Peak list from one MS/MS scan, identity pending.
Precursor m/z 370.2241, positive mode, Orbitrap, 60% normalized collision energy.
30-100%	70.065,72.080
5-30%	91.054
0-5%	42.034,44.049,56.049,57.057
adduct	[M+H]+
neutral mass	369.2165
precursor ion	C20H28N5O2+
fragments	91.054 C7H7+, 72.080 C4H10N+, 70.065 C4H8N+
diagnostic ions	91.054 = benzyl/tropylium; 70.065 = pyrrolinium (proline/pyrrolidine immonium)
formula	C20H27N5O2
rdbe	10
groups	amide; tertiary amine; benzene ring; pyrrolidine; pyrazole
smiles	CN(C)CCn1ccc(NC(=O)C2CCCN2C(=O)Cc2ccccc2)n1
